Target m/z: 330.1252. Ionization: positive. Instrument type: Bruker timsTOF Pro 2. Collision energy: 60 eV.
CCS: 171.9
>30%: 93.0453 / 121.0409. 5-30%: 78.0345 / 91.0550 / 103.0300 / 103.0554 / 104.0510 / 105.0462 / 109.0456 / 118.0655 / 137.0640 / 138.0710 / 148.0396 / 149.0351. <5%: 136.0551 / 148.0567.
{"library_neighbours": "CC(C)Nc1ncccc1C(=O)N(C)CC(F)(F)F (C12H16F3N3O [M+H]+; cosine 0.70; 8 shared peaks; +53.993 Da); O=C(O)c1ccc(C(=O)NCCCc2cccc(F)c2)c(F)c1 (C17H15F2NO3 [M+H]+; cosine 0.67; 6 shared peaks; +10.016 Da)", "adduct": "[M+H]+", "formula": "C17H16FN3O3", "fragments": "149.0351 C7H5N2O2+; 109.0456 C7H6F+; 93.0453 C5H5N2+", "smiles": "NC(=O)c1ncccc1C(=O)N1CCOC(c2ccccc2F)C1"}
